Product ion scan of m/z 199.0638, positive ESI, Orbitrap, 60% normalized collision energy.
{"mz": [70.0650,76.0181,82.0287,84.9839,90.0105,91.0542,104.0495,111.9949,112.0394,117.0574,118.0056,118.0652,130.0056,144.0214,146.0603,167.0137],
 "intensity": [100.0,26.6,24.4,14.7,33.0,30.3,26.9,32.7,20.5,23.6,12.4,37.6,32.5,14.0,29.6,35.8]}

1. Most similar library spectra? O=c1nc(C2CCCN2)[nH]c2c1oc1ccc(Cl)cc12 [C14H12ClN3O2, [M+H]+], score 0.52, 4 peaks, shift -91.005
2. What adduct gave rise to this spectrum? [M+H]+
3. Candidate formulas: C6H14O5S (+1.7 ppm), C5H12FN2O3P (-2.2 ppm), C9H11ClN2O (+2.7 ppm), C8H11N2O2P (+3.6 ppm); 5 CHNOPSFCl formulas within 5 ppm
4. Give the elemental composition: C9H11ClN2O
5. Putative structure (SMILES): c1(Cl)ccc(OCC2CCN2)cn1
6. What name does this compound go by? Tebanicline
